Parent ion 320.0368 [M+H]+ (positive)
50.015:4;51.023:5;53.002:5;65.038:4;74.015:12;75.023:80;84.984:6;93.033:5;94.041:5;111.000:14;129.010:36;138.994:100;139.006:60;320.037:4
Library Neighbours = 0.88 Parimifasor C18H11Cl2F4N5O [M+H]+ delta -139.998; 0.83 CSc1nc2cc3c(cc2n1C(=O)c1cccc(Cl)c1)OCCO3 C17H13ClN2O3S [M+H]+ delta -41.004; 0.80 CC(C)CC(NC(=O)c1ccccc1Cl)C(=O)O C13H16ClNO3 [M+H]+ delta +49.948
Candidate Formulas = C13H10ClN5OS (+0.2 ppm), C15H7F2NO5 (+0.9 ppm), C18H9NO3S (-2.5 ppm), C10H17Cl2FNO3P (-3.7 ppm); 37 CHNOPSFCl formulas within 5 ppm
Formula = C13H10ClN5OS
Fragments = 138.994 C7H4ClO+, 111.000 C6H4Cl+, 75.023 C6H3+, 74.015 C6H2+
Smiles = Cn1nnc2c(SCC(=O)c3ccc(Cl)cc3)ncnc21
Instrument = Orbitrap ID-X, MSn scans merged into one pseudo-MS2
Collision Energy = NCE 20/30/40/60 merged
